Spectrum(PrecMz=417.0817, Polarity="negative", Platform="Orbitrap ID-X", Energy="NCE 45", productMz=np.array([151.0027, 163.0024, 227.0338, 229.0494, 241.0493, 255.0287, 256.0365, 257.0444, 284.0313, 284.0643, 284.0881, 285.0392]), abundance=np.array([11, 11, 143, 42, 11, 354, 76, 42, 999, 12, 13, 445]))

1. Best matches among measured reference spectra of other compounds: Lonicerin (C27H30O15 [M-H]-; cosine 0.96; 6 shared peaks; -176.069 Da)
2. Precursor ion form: [M-H]-
3. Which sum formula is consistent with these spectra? C20H18O10
4. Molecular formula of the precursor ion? C20H17O10-
5. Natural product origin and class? Shikimates and Phenylpropanoids > Flavonoids
6. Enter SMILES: c1c(O)cc(O)c2c(=O)c(OC3OC(CO)C(O)C3O)c(-c3ccc(O)cc3)oc12
7. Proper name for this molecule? Juglanin
8. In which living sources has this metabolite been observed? Rosa gallica, Polygonum aviculare, Phlebodium decumanum and 24 more
